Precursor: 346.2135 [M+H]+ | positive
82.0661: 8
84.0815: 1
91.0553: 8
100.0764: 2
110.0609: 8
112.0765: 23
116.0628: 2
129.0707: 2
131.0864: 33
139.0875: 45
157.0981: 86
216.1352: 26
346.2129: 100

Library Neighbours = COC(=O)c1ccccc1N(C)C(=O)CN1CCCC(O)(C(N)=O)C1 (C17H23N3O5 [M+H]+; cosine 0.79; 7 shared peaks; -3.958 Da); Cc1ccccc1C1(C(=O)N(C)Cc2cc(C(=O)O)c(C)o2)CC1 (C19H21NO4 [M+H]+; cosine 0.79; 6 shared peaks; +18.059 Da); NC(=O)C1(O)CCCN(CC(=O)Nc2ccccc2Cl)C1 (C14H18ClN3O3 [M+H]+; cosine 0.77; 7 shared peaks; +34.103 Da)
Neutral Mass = 345.2052
Formula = C19H27N3O3
Fragments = 216.1352 C9H18N3O3+; 157.0981 C7H13N2O2+; 139.0875 C7H11N2O+; 131.0864 C10H11+; 112.0765 C6H10NO+
Groups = amide, alcohol, tertiary amine, benzene ring, piperidine
Name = 3-hydroxy-1-{2-[(1,2,3,4-tetrahydronaphthalen-1-yl)carbamoyl]ethyl}piperidine-3-carboxamide
Smiles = NC(=O)C1(O)CCCN(CCC(=O)NC2CCCc3ccccc32)C1
Instrument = Bruker timsTOF Pro 2
Collision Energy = stepped 20/40/60 eV
Ccs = 189.9
